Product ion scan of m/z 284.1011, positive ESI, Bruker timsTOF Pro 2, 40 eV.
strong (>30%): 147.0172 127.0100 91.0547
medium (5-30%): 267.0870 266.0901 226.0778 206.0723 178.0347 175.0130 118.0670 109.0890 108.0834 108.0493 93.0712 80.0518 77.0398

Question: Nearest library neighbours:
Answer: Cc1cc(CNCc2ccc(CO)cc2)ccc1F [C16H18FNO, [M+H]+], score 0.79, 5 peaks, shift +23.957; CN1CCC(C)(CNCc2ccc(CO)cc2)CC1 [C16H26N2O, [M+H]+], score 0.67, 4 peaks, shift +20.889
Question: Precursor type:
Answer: [M+H-NH3]+
Question: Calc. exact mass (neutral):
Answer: 300.1198
Question: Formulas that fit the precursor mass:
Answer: C10H16F4N4O2 (-1.9 ppm), C13H15F3N4O (+1.9 ppm), C12H25FO3S2 (-8.5 ppm); 37 CHNOPSFCl formulas within 10 ppm
Question: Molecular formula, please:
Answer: C13H15F3N4O
Question: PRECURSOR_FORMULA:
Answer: C13H13F3N3O+
Question: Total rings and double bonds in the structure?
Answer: 7
Question: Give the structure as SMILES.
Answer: NC1CC(NC(=O)c2cc(C(F)(F)F)ncn2)C12CCC2
